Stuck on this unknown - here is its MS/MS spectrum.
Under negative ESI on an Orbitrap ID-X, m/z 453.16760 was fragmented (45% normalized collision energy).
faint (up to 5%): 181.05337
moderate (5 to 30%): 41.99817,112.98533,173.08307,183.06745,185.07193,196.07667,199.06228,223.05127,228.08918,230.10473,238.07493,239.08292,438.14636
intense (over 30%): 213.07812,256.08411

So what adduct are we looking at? [M-H]-. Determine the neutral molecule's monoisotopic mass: 454.1753. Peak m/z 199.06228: C10H7N4O-. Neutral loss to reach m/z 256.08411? C13H11NO. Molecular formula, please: C25H22N6O3. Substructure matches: amide; imide; urea; benzene ring. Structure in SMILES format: Cc1nc(-c2ccc(NC(=O)CN3C(=O)NC(C)(c4ccc5ccccc5c4)C3=O)cc2)n[nH]1.
